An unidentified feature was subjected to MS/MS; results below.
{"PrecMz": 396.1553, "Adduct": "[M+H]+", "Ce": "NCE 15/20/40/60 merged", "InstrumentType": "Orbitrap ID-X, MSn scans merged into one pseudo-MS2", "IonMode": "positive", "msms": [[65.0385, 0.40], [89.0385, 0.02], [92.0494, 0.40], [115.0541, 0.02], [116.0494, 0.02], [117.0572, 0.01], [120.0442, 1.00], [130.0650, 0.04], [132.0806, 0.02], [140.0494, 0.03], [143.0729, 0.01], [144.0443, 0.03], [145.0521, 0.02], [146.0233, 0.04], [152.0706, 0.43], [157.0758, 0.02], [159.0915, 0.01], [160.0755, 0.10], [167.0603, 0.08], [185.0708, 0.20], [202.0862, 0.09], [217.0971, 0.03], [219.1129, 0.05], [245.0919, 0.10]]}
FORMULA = C21H21N3O5
SMILES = COC(=O)c1ccccc1NC(=O)NC(Cc1c[nH]c2ccccc12)C(=O)OC
